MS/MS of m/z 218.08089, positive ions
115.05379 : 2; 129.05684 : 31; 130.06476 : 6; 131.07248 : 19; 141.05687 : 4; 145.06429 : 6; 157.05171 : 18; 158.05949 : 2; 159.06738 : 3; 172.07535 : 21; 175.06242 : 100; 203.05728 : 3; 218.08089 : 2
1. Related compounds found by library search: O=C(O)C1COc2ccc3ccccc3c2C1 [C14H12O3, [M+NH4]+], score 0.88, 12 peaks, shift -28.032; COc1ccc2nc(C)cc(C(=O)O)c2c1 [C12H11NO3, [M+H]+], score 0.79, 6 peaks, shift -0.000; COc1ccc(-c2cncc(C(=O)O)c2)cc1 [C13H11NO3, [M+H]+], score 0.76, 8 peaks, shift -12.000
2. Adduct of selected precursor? [M+H]+
3. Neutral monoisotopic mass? 217.0739
4. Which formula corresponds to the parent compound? C12H11NO3
5. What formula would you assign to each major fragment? 175.06242 C10H9NO2+, 172.07535 C11H10NO+, 129.05684 C9H7N+
6. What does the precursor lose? CH2O2 (formic acid (or H2O + CO)) to 172.07535
7. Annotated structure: COc1ccc2cc(C(=O)O)c(C)nc2c1
8. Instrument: Orbitrap ID-X
9. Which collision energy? NCE 60
